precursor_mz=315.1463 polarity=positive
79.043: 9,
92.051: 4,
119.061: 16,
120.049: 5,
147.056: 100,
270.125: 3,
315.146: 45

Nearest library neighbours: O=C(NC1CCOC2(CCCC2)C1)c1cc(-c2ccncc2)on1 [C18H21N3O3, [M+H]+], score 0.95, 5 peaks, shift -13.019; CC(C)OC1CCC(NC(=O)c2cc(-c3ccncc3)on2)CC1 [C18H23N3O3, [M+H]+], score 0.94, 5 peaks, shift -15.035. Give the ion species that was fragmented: [M+H]+. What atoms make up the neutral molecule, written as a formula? C16H18N4O3. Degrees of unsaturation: 10. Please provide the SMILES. NC(=O)C1(NC(=O)c2cc(-c3ccncc3)on2)CCCCC1. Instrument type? Bruker timsTOF Pro 2. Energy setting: stepped 20/40/60 eV.
